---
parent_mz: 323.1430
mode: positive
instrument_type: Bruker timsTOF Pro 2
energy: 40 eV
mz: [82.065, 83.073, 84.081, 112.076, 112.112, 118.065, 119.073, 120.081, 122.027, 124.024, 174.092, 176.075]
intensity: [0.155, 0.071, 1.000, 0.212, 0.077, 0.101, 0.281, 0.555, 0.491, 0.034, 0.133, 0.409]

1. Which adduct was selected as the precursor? [M+H]+
2. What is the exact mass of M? 322.1351
3. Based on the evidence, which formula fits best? C16H22N2O3S
4. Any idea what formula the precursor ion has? C16H23N2O3S+
5. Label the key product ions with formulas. 176.075 C7H14NO2S+, 174.092 C11H12NO+, 122.027 C3H8NO2S+, 120.081 C8H10N+, 119.073 C8H9N+, 112.076 C6H10NO+, 84.081 C5H10N+, 82.065 C5H8N+
6. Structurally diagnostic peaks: 84.081 = tetrahydropyridinium (piperidine type)
7. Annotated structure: CCS(=O)(=O)N1CCC(C(=O)N2CCc3ccccc32)CC1
